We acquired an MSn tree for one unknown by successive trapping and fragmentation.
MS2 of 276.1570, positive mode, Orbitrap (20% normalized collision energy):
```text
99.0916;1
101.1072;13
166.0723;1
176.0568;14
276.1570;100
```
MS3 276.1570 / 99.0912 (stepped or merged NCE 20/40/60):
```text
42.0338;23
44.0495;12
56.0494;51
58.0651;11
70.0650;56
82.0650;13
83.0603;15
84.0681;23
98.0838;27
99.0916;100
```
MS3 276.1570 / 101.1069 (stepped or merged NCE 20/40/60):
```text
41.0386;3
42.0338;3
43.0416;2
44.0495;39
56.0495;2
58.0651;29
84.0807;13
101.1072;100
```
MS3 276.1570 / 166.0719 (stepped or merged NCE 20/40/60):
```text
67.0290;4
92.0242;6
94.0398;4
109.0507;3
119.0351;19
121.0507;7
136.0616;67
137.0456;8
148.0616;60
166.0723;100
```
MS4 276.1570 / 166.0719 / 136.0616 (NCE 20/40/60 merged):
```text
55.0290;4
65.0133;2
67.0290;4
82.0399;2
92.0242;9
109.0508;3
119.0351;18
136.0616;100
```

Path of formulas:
C12H18N7O+, minus C7H7N5O gives C5H11N2+
C12H18N7O+, minus C7H5N5O gives C5H13N2+
ADDUCT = [M+H]+
FORMULA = C12H17N7O
SMILES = CC1CNCCN1C(=O)Cn1cnc2c(N)ncnc21
